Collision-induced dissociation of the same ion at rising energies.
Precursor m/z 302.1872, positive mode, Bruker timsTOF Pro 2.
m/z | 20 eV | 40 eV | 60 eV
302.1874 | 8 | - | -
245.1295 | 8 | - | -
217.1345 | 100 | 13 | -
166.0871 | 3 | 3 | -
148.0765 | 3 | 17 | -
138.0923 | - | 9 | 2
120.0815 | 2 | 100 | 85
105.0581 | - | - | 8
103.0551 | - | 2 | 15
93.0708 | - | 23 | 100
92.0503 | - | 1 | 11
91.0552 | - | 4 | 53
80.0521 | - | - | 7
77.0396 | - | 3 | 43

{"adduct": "[M+H]+", "fragments": "217.1345 C13H17N2O+; 148.0765 C9H10NO+; 120.0815 C8H10N+; 103.0551 C8H7+; 92.0503 C6H6N+; 91.0552 C7H7+", "formula": "C17H23N3O2", "smiles": "c1(C(C)C)cccc(C(=O)N2CCCC2C(=O)NC2CC2)n1"}
